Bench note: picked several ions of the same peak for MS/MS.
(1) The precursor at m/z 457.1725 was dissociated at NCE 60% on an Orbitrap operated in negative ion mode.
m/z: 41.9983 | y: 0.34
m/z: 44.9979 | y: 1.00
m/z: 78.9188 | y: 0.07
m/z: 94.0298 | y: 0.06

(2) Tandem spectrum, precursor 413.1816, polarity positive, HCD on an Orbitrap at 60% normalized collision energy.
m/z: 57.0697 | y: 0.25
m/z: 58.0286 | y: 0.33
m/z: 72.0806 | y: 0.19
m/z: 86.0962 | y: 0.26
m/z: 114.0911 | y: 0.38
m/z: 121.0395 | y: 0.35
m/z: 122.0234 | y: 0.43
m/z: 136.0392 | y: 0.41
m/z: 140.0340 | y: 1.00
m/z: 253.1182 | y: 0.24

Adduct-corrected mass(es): 412.1743 from 457.1725 as [M+HCOO]-; 412.1743 from 413.1816 as [M+H]+.
Formula	C21H24N4O5
Fragments	from the [M+H]+ precursor, 136.0392 C7H6NO2+; 121.0395 C6H5N2O+; 114.0911 C6H12NO+; 86.0962 C5H12N+; 58.0286 C2H4NO+
Smiles	CCC(C)NC(=O)Cn1cccc(-c2nc(-c3ccc(OC)c(OC)c3)no2)c1=O
Name	N-(BUTAN-2-YL)-2-{3-[3-(3,4-DIMETHOXYPHENYL)-1,2,4-OXADIAZOL-5-YL]-2-OXO-1,2-DIHYDROPYRIDIN-1-YL}ACETAMIDE
